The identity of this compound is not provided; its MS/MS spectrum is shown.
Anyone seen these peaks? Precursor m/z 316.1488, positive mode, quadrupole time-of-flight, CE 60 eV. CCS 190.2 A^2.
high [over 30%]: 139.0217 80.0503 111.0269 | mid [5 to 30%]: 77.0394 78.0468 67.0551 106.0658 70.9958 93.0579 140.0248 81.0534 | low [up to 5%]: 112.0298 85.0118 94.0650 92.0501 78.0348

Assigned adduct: [M+H]+. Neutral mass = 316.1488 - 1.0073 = 315.1415 Da.
34 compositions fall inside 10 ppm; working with C17H21N3OS (+3.1 ppm; RDBE 9).
Fragment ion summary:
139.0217 C7H7OS+, loss of C10H15N3
111.0269 C6H7S+, loss of C11H15N3O
80.0503 C5H6N+, loss of C12H16N2OS
77.0394 C6H5+, loss of C11H17N3OS
67.0551 C5H7+, loss of C12H15N3OS
Fragment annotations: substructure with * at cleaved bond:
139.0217 *C(=O)c1cc(C)sc1C
111.0269 *c1cc(C)sc1C
80.0503 *c1ccncc1
This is 1-(2,5-dimethylthiophene-3-carbonyl)-4-[(pyridin-4-yl)methyl]piperazine (C17H21N3OS): Cc1cc(C(=O)N2CCN(Cc3ccncc3)CC2)c(C)s1
